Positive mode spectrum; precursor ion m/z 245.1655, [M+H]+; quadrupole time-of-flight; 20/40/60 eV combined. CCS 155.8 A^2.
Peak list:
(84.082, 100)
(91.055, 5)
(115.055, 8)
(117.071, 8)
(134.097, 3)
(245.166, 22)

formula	C15H20N2O
smiles	O=C(NCC1Cc2ccccc21)C1CCCCN1
name	N-({bicyclo[4.2.0]octa-1,3,5-trien-7-yl}methyl)piperidine-2-carboxamide
